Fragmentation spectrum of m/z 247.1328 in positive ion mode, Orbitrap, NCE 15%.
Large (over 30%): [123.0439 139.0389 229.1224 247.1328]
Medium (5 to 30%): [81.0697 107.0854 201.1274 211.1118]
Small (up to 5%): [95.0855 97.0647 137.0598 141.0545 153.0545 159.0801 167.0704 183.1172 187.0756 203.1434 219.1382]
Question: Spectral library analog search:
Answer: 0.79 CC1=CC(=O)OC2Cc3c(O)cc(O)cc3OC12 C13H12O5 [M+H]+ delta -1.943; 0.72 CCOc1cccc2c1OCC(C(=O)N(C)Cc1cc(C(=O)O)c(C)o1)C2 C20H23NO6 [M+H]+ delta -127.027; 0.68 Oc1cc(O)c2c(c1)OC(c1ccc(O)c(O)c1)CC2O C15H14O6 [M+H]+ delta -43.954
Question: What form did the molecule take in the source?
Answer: [M+H]+
Question: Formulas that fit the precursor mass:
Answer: C15H18O3 (-0.3 ppm), C13H20F2S (+0.6 ppm), C8H18N6OS (-3.1 ppm), C12H19FO4 (-4.9 ppm); 6 CHNOPSFCl formulas within 5 ppm
Question: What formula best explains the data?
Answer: C15H18O3
Question: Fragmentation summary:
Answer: 229.1224 C15H17O2+, 211.1118 C15H15O+, 201.1274 C14H17O+
Question: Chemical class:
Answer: Sesquiterpenoids
Question: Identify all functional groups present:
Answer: ketone; furan; epoxide
Question: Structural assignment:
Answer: CC1=CCCC2(C)OC2C(=O)c2c(C)coc2C1
Question: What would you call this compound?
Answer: Zederone
Question: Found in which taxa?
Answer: Curcuma zedoaria, Curcuma aromatica, Curcuma picta, Curcuma xanthorrhiza and others
